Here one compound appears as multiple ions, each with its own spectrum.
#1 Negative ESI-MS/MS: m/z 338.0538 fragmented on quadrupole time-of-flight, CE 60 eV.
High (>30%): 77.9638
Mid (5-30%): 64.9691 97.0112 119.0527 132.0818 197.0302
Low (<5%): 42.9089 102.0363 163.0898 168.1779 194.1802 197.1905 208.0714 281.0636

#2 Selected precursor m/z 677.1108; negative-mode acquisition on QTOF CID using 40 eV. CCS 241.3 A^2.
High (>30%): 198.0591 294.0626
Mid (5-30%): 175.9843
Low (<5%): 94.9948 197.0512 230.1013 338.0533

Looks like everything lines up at 339.0611 from 338.0538 as [M-H]-, 339.0590 from 677.1108 as [2M-H]- neutral.
Chemical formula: C15H17NO4S2
For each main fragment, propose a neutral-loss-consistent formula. from the [2M-H]- precursor, 338.0533 C15H16NO4S2-; 294.0626 C14H16NO2S2-; 198.0591 C9H12NO2S-; 175.9843 C5H6NO2S2-
Assigned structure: Cc1ccc(S(=O)(=O)NCCc2ccc(CC(=O)O)cc2)s1
